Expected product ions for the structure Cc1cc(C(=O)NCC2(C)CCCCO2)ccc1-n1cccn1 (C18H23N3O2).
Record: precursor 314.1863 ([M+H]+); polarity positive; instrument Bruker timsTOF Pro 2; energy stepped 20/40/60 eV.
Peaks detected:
strong [over 30%]:
185.0719, 314.1869
medium [5 to 30%]:
89.0387, 130.0656, 157.0767, 202.0983
